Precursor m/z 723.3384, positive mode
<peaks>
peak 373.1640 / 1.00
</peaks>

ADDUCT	[2M+Na]+
NEUTRAL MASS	350.1743
FORMULA	C20H22N4O2
FRAGMENTS	373.1640 C20H22N4NaO2+
INSTRUMENT	Bruker timsTOF Pro 2
COLLISION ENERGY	20 eV
CCS	258.5
